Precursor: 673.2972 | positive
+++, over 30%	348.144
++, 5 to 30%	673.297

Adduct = [2M+Na]+
Formula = C17H19N5O2
Fragments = 348.144 C17H19N5NaO2+
Smiles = COc1cc(C(=O)Nc2nc3ccccc3n2C(C)(C)C)ncn1
Instrument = Bruker timsTOF Pro 2
Collision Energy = 20 eV
Ccs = 276.9
